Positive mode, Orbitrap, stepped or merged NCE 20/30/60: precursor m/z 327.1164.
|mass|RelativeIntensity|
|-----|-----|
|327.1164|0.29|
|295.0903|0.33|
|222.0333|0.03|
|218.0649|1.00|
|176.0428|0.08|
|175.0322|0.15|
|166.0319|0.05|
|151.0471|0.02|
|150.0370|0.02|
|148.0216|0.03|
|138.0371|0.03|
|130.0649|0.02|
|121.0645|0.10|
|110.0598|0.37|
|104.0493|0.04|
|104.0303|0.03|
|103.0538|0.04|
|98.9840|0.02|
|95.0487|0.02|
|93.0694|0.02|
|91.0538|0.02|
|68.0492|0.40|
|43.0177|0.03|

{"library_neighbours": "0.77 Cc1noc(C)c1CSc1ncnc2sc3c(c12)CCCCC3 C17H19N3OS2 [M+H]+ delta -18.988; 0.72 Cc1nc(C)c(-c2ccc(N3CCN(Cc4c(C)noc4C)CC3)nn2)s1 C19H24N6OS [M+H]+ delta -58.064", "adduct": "[M+H]+", "formula": "C13H13F3N6O", "fragments": "295.0903 C12H10F3N6+, 218.0649 C7H7F3N5+, 110.0598 C6H8NO+, 68.0492 C4H6N+", "smiles": "Cc1noc(C)c1CN(C)c1cc(C(F)(F)F)nc2ncnn12"}
